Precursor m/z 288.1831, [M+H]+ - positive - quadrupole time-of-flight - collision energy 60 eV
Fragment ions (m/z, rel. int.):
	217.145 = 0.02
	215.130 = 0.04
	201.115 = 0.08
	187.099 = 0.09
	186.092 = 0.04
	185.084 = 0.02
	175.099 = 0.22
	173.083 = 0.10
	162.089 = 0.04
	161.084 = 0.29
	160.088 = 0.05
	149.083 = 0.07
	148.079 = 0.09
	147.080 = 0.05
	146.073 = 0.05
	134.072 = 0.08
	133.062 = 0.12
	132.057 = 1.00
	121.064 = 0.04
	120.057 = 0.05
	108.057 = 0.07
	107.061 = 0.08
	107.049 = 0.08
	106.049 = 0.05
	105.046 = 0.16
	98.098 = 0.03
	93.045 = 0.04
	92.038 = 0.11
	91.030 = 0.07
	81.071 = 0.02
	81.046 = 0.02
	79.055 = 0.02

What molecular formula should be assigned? C15H21N5O. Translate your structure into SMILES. CC(=O)NCC1CCCN(c2nc(C)nc3[nH]ccc23)C1.
